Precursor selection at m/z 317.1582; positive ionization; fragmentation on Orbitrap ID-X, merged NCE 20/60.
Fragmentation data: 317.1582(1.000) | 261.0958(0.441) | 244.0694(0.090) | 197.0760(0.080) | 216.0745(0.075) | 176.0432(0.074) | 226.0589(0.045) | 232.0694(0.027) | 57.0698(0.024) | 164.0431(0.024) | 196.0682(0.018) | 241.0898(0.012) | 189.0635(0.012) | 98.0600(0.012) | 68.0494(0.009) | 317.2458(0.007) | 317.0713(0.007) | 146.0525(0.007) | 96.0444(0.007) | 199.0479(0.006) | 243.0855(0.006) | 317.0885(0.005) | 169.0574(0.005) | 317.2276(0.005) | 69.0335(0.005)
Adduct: [M+H]+
Formula: C14H19F3N4O
Name: N-tert-butyl-1-[6-(trifluoromethyl)pyrimidin-4-yl]pyrrolidine-3-carboxamide
Smiles: CC(C)(C)NC(=O)C1CCN(c2cc(C(F)(F)F)ncn2)C1
